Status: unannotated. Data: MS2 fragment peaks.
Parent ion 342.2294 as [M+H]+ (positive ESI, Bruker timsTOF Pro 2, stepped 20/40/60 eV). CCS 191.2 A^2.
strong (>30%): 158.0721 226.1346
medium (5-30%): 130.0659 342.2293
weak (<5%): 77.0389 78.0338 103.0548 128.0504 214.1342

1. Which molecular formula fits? C19H27N5O
2. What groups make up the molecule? amide, secondary amine, pyridine, pyrazole
3. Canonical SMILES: CC(C)NC(=O)CNCc1cn(C2CCCC2)nc1-c1ccccn1
